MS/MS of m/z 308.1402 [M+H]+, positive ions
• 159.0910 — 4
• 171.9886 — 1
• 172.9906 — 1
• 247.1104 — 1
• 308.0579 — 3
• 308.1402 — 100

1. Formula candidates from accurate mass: C15H18FN3O3 (-1.0 ppm), C16H22NO3P (-2.6 ppm), C8H18FN9OS (-3.2 ppm), C12H19F2N3O4 (-4.7 ppm); 19 CHNOPSFCl formulas within 5 ppm
2. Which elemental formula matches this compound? C15H18FN3O3
3. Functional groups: methoxy, aniline nitrogen, benzene ring, pyrimidine, aryl fluoride
4. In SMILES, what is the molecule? CCc1ncnc(Nc2cc(OC)c(OC)c(OC)c2)c1F
5. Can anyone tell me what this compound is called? 6-Ethyl-5-fluoro-N-(3,4,5-trimethoxyphenyl)pyrimidin-4-amine
6. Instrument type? Orbitrap ID-X
7. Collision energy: NCE 20
